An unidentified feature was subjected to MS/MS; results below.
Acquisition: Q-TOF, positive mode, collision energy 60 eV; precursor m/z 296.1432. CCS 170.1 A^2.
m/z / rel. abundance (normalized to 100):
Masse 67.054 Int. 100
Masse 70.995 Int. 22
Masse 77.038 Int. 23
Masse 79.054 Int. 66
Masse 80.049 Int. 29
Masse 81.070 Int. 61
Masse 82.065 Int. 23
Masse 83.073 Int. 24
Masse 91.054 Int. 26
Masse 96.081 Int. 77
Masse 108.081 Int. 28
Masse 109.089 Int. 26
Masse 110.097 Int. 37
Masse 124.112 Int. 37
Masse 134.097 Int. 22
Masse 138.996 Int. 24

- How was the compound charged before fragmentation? [M+H]+
- Neutral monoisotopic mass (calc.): 295.1354
- Precursor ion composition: C14H22N3O2S+
- Identify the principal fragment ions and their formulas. 124.112 C8H14N+; 110.097 C7H12N+; 108.081 C7H10N+; 96.081 C6H10N+; 81.070 C6H9+; 80.049 C5H6N+; 79.054 C6H7+; 67.054 C5H7+
- Peak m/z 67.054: C5H7+
- Assign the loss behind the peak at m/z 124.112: C6H8N2O2S
- Deduce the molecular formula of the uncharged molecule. C14H21N3O2S
- DBE: 6
- Functional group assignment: methoxy; urea; pyrrolidine; thiazole
- Structural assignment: COCc1csc(NC(=O)N2CCCC2C2CCC2)n1
